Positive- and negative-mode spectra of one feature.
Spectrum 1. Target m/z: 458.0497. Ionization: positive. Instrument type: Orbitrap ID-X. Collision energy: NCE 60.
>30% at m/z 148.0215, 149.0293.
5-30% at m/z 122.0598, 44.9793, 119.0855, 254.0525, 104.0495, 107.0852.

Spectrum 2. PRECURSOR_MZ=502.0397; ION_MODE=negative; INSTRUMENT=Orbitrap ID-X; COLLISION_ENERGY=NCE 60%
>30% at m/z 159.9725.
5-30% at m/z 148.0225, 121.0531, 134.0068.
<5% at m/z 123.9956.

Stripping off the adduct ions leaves 457.0424 from 458.0497 as [M+H]+; 457.0415 from 502.0397 as [M+HCOO]-.
- Identify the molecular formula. C22H17Cl2N3O2S
- Main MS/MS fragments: from the [M+HCOO]- precursor, 159.9725 C6H4Cl2N-; 148.0225 C8H6NS-; 134.0068 C7H4NS-; 123.9956 C6H3ClN-
- Structure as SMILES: c1(Cl)ccc(NC(=O)Nc2ccc(OCc3nc4ccccc4s3)cc2C)cc1Cl
- Name: diflapolin
